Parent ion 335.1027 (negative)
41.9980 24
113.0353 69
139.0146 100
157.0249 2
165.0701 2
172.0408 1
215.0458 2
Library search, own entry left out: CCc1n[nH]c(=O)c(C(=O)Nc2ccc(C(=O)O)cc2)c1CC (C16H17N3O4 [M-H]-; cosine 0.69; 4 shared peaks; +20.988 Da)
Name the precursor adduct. [M-H]-
Candidate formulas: C11H21Cl2F3N4 (+1.3 ppm), C19H16N2O4 (-3.1 ppm), C9H17ClF4N6O (+3.4 ppm), C11H23ClF2N2O3S (+4.1 ppm), C12H21F4O4P (-4.1 ppm); 39 CHNOPSFCl formulas within 5 ppm
Give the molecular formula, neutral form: C19H16N2O4
Which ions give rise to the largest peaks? 139.0146 C5H3N2O3-; 113.0353 C4H5N2O2-; 41.9980 CNO-
Moieties: carboxylic acid; nitrile; carbamate; benzene ring
In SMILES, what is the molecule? N#CCC(NC(=O)OCC1c2ccccc2-c2ccccc21)C(=O)O
Which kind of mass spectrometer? Orbitrap ID-X
Energy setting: stepped or merged NCE 15/20/60
